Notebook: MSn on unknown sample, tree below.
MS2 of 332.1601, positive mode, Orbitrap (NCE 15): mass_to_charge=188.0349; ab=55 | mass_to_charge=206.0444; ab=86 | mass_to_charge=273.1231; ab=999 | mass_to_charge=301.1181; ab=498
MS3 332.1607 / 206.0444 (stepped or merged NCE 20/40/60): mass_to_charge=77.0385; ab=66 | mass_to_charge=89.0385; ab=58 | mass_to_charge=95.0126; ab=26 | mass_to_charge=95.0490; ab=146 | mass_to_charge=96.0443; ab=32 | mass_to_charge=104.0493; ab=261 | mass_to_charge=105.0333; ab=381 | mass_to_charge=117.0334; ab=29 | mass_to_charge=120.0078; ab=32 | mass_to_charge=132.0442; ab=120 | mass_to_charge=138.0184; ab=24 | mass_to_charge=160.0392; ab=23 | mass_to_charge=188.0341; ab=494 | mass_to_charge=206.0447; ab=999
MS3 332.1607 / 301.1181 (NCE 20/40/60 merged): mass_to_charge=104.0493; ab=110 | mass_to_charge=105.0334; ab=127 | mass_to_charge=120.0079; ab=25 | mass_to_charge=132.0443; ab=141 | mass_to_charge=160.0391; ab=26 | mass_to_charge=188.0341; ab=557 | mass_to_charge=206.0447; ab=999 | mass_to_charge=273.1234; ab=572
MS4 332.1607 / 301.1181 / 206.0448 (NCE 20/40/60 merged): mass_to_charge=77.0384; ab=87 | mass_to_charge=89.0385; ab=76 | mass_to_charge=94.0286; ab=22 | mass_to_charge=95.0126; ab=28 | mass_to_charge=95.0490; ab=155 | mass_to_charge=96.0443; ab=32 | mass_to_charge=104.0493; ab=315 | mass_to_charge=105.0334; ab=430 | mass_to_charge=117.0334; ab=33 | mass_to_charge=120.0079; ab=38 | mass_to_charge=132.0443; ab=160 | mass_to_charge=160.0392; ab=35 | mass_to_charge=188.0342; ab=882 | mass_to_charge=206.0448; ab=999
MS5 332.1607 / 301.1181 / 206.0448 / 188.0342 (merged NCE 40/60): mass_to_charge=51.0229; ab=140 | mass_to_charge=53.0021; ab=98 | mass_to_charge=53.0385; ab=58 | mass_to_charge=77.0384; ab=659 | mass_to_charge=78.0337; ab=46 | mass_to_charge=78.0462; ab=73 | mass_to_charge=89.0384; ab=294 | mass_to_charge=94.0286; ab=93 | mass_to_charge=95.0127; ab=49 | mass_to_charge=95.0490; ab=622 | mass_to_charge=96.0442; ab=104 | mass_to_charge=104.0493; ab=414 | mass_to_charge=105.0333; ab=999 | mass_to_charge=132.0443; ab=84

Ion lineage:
C17H22N3O4+, minus CH5N gives C16H17N2O4+
ADDUCT: [M+H]+
FORMULA: C17H21N3O4
SMILES: CNC(=O)C(CC(C)C)NC(=O)c1ccc(-c2ccco2)[nH]c1=O
